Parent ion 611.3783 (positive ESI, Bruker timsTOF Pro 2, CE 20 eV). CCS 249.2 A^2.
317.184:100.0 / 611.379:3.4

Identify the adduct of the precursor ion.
[2M+Na]+
What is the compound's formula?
C16H26N2O3
